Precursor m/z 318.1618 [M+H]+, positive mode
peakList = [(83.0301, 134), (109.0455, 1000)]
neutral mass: 317.1540
formula: C17H20FN3O2
fragments: 109.0455 C7H6F+
smiles: Cc1ocnc1C(=O)NC1CCN(Cc2ccc(F)cc2)CC1
name: N-{1-[(4-fluorophenyl)methyl]piperidin-4-yl}-5-methyl-1,3-oxazole-4-carboxamide
instrument: Bruker timsTOF Pro 2
collision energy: 60 eV
ccs: 172.1
